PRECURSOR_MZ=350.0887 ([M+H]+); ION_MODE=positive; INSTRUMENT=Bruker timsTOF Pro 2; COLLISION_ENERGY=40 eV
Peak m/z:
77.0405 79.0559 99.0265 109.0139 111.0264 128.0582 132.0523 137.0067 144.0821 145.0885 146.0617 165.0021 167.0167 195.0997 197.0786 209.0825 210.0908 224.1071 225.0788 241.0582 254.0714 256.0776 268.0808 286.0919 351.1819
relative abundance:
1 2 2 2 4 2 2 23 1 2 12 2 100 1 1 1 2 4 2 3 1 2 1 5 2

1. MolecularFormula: C17H19NO3S2
2. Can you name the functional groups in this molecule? amide, benzene ring, thiophene
3. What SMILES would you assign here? Cc1c(CS(C)=O)cccc1NC(=O)c1cc2c(s1)CCOC2
